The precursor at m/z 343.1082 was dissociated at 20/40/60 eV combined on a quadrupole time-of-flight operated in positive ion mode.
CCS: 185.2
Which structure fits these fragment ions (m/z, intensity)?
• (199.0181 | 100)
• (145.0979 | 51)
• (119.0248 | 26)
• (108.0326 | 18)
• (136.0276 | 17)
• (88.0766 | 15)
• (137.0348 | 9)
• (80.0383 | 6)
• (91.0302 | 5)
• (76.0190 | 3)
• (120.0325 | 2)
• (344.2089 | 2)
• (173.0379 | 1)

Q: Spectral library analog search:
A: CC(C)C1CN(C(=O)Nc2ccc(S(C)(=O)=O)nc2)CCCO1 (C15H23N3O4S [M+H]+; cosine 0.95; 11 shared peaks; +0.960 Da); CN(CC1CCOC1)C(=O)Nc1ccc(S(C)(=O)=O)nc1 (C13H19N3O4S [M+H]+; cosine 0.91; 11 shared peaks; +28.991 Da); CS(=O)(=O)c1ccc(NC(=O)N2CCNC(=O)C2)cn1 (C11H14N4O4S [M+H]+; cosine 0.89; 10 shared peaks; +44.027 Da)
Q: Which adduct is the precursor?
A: [M+H]+
Q: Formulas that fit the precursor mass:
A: C13H18N4O5S (+3.3 ppm), C13H18F4N2O2S (-4.6 ppm), C13H21ClF2N2O2S (+8.4 ppm); 88 CHNOPSFCl formulas within 10 ppm
Q: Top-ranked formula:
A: C13H18N4O5S
Q: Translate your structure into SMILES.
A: CS(=O)(=O)c1ccc(NC(=O)NCC(=O)N2CCOCC2)cn1
Q: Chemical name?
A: 3-(6-methanesulfonylpyridin-3-yl)-1-[2-(morpholin-4-yl)-2-oxoethyl]urea
